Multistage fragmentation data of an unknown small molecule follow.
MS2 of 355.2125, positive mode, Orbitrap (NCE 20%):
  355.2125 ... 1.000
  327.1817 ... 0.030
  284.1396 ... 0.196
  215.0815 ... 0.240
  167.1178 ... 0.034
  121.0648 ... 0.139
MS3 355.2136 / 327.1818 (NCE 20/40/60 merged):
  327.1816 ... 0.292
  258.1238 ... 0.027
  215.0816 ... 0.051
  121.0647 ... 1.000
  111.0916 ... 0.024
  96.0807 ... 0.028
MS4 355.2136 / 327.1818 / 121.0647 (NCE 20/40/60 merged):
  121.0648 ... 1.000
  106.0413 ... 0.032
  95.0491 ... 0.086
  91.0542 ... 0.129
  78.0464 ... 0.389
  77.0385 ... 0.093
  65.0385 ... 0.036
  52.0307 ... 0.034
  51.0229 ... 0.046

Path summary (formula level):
C20H27N4O2+, minus C2H4 gives C18H23N4O2+, minus C10H14N4O gives C8H9O+
Question: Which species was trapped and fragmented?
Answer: [M+H]+
Question: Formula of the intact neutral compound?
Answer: C20H26N4O2
Question: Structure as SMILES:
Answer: COc1ccc(Cn2cc(C(=O)N3CCC(N4CCCC4)C3)cn2)cc1
